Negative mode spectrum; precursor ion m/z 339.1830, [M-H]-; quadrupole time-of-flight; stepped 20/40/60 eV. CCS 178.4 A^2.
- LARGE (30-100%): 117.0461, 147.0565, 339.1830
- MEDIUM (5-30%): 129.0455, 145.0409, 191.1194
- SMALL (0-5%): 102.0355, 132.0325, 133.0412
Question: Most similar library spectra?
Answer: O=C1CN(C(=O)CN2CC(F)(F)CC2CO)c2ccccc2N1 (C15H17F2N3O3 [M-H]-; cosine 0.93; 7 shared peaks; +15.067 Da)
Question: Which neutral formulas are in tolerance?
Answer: C10H26FN8O2P (+0.7 ppm), C16H33FO2S2 (-1.0 ppm), C19H24N4O2 (+1.0 ppm), C14H24F4N4O (+4.9 ppm); 38 CHNOPSFCl formulas within 10 ppm
Question: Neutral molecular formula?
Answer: C19H24N4O2
Question: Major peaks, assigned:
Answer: 147.0565 C8H7N2O-, 145.0409 C8H5N2O-, 117.0461 C7H5N2-
Question: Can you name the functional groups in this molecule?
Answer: amide, lactam, benzene ring, pyrazole
Question: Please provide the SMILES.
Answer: Cc1nn(CC(C)C)c(C)c1CC(=O)N1CC(=O)Nc2ccccc21
